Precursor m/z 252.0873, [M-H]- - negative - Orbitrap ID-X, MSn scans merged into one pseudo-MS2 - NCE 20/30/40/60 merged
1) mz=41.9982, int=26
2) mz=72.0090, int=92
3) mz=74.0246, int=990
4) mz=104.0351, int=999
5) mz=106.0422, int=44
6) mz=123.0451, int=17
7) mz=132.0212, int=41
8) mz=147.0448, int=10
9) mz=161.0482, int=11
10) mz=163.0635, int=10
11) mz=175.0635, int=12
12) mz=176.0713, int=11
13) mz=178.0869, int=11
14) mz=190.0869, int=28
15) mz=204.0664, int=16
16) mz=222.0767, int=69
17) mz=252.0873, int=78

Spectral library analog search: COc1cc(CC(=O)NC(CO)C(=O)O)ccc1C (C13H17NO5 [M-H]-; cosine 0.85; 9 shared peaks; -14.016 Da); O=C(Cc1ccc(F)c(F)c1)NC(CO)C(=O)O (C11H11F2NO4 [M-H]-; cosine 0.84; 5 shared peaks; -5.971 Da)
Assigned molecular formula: C12H15NO5
Formula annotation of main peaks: 222.0767 C11H12NO4-, 132.0212 C8H4O2-, 106.0422 C7H6O-, 104.0351 C3H6NO3-, 74.0246 C2H4NO2-, 72.0090 C2H2NO2-
Rings/DBs: 6
Deduced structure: C(CO)(NC(=O)Cc1ccc(OC)cc1)C(=O)O
